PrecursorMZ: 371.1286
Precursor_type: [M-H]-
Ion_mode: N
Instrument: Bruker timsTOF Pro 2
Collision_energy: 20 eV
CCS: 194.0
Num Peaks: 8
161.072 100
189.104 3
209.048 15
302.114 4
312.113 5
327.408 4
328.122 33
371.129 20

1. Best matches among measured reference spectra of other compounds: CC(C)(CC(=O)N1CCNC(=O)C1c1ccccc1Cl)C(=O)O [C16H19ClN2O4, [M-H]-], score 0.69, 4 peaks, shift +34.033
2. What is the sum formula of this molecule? C19H21ClN4O2
3. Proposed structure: O=C1NCCN(C(=O)Cc2n[nH]c3c2CCCC3)C1c1ccccc1Cl
